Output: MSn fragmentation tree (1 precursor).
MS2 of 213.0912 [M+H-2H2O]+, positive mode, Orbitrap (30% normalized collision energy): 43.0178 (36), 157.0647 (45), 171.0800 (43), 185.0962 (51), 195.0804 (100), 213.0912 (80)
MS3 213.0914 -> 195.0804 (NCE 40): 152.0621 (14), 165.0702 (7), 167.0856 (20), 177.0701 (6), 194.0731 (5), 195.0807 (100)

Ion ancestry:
C14H13O2+ -(H2O)-> C14H11O+
1. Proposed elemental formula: C14H16O4
2. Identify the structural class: 2-benzopyrans
3. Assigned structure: CC(=O)CCCC1Cc2cccc(O)c2C(=O)O1
4. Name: 3-(4-Oxopentyl)-8-hydroxy-3,4-dihydro-1H-2-benzopyran-1-one
5. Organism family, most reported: Trichocomaceae
